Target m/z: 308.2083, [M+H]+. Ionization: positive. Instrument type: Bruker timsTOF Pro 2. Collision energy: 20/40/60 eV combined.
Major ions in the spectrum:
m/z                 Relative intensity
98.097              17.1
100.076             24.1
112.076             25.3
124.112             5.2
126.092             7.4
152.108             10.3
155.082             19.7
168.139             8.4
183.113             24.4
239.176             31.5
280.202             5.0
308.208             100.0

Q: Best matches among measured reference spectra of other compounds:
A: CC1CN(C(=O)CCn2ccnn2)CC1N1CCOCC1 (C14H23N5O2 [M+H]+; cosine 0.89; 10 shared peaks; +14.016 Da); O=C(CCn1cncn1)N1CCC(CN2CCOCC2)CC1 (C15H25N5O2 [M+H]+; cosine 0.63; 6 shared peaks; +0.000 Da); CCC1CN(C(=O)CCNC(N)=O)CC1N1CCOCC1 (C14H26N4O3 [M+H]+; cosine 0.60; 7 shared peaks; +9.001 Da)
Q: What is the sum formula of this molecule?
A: C15H25N5O2
Q: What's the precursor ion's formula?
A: C15H26N5O2+
Q: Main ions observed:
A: 239.176 C13H23N2O2+, 183.113 C9H15N2O2+, 112.076 C6H10NO+
Q: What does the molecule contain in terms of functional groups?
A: amide; tertiary amine; morpholine; pyrrolidine
Q: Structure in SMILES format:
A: CCC1CN(C(=O)CCn2ccnn2)CC1N1CCOCC1
Q: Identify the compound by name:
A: 1-[3-ethyl-4-(morpholin-4-yl)pyrrolidin-1-yl]-3-(1H-1,2,3-triazol-1-yl)propan-1-one
